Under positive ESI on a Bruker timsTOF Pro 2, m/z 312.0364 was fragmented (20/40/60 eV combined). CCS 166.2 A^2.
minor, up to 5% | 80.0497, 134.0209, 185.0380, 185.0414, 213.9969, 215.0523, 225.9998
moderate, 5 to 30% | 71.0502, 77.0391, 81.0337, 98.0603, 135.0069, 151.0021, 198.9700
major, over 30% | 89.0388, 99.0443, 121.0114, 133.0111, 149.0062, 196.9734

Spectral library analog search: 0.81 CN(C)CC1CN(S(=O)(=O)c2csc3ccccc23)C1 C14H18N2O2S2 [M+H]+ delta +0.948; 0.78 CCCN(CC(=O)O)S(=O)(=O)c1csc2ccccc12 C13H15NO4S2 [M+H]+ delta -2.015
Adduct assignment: [M+H]+
Which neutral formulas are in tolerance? C13H13NO4S2 (+1.7 ppm), C10H12ClF2N3O2S (-5.0 ppm), C10H12Cl2F5N (+7.8 ppm); 67 CHNOPSFCl formulas within 10 ppm
Formula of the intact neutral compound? C13H13NO4S2
So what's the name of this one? 3-(1-benzothiophene-3-sulfonamido)cyclobutane-1-carboxylic acid
What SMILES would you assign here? O=C(O)C1CC(NS(=O)(=O)c2csc3ccccc23)C1
